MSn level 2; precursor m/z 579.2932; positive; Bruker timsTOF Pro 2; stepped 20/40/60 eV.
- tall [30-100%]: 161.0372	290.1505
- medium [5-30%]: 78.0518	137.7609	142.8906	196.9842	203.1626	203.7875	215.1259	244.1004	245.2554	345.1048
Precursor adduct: [2M+H]+. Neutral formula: C15H19N3O3. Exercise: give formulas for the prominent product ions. 290.1505 C15H20N3O3+. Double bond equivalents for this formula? 8. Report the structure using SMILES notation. CCC1(O)CCN(C(=O)c2ccc3[nH]c(=O)[nH]c3c2)CC1.
